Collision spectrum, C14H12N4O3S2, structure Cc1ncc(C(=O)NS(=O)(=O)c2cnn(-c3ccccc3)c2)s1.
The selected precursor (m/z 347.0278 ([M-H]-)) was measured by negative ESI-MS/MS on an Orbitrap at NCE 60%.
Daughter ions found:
over 30% | 56.9800
5 to 30% | 41.9981 [CNO-] 77.9650 [NO2S-] 98.0065 [C4H4NS-] 143.0609
up to 5% | 117.0454
